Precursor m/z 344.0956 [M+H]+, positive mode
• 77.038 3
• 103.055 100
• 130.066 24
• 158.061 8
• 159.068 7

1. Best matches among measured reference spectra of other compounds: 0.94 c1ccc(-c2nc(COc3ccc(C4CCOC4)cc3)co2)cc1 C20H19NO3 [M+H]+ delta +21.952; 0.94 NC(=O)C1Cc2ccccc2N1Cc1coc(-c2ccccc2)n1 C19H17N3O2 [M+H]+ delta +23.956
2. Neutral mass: 343.0878
3. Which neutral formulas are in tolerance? C18H17NO4S (+1.4 ppm), C15H18FNO5S (-1.9 ppm), C15H15F2NO6 (+4.6 ppm); 85 CHNOPSFCl formulas within 10 ppm
4. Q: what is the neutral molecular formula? C18H17NO4S
5. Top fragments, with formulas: 159.068 C10H9NO+, 158.061 C10H8NO+, 130.066 C9H8N+, 103.055 C8H7+
6. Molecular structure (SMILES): c1oc(-c2ccccc2)nc1CS(=O)(=O)CCOc1ccccc1
7. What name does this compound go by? 4-[(2-phenoxyethanesulfonyl)methyl]-2-phenyl-1,3-oxazole
8. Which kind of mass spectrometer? Bruker timsTOF Pro 2
9. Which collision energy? 40 eV
10. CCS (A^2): 174.7
